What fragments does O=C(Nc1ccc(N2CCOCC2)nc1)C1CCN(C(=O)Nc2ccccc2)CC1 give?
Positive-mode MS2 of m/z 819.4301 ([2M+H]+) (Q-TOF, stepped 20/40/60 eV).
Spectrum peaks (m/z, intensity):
410.218 100 C22H28N5O3+
317.161 12 C16H21N4O3+
206.093 15 C10H12N3O2+
112.076 25 C6H10NO+
Collision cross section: 278.6
